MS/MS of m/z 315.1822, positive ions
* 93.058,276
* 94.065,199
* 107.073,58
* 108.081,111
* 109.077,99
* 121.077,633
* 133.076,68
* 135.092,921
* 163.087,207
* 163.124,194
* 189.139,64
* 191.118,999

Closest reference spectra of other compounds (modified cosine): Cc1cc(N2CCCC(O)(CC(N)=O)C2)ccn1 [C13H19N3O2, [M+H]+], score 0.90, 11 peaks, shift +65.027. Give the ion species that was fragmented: [M+H]+. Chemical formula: C17H22N4O2. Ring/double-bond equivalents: 9. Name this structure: 3-[(3-cyclopropyl-1,2,4-oxadiazol-5-yl)methyl]-1-(2-methylpyridin-4-yl)piperidin-3-ol. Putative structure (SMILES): Cc1cc(N2CCCC(O)(Cc3nc(C4CC4)no3)C2)ccn1. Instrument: Bruker timsTOF Pro 2. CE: 60 eV. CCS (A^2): 177.1.
